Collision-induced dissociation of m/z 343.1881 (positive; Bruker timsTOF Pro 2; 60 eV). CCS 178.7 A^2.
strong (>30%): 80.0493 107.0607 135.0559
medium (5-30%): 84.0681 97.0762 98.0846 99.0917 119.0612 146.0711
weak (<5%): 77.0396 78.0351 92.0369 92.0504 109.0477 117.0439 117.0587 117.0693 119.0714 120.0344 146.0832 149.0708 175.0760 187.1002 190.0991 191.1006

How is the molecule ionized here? [M+H]+
What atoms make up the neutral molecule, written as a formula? C17H22N6O2
Groups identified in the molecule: amide, tertiary amine, piperazine, pyrazole
Structure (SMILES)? CN1CCN(C(=O)c2c[nH]nc2C2CC2)CC1c1nc(C2CC2)no1
